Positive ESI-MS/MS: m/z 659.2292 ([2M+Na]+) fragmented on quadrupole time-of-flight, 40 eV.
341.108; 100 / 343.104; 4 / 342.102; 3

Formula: C17H19FN2OS
